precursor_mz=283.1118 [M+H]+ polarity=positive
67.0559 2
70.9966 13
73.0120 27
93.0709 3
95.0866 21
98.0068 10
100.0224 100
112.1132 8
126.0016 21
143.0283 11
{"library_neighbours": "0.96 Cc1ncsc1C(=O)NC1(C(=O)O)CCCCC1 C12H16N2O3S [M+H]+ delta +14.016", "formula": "C13H18N2O3S", "fragments": "143.0283 C5H7N2OS+; 126.0016 C5H4NOS+; 100.0224 C4H6NS+; 98.0068 C4H4NS+; 95.0866 C7H11+", "smiles": "Cc1ncsc1C(=O)NC1(C(=O)O)CCC(C)CC1", "instrument": "Bruker timsTOF Pro 2", "collision_energy": "60 eV", "ccs": "169.6"}
